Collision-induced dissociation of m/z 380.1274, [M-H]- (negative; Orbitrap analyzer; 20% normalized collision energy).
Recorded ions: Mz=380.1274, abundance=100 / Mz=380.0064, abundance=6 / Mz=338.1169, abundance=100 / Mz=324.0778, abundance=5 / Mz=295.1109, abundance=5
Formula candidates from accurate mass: C12H24ClN7O3S (-0.8 ppm), C17H23N3O5S (-3.1 ppm), C14H25Cl2N5O3 (+3.2 ppm); 58 CHNOPSFCl formulas within 5 ppm
Write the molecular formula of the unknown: C17H23N3O5S
Elemental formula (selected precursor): C17H22N3O5S-
Which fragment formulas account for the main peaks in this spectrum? 338.1169 C15H20N3O4S-; 295.1109 C14H19N2O3S-
Determine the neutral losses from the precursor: C2H2O (ketene) to 338.1169
Identified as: N-{4-[3-(TERT-BUTYLSULFAMOYL)-4-METHOXYPHENYL]-3-METHYL-1,2-OXAZOL-5-YL}ACETAMIDE
Top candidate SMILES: COc1ccc(-c2c(C)noc2NC(C)=O)cc1S(=O)(=O)NC(C)(C)C
